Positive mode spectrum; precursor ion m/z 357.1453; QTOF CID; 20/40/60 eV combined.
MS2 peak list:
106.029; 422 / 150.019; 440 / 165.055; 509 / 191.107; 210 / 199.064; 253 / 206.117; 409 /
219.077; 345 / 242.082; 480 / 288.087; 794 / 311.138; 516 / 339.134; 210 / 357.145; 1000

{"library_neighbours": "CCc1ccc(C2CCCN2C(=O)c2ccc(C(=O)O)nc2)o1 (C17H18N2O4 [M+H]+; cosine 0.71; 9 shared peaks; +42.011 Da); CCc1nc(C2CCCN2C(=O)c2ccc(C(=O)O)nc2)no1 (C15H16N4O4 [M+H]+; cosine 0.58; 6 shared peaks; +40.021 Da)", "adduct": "[M+H]+", "formula": "C19H20N2O5", "precursor_ion": "C19H21N2O5+", "fragments": "311.138 C18H19N2O3+, 150.019 C7H4NO3+, 106.029 C6H4NO+", "groups": "carboxylic acid, amide, methoxy, benzene ring, pyridine, pyrrolidine", "smiles": "COc1ccc(C2CCCN2C(=O)c2ccc(C(=O)O)nc2)c(OC)c1", "name": "5-[2-(2,4-dimethoxyphenyl)pyrrolidine-1-carbonyl]pyridine-2-carboxylic acid"}
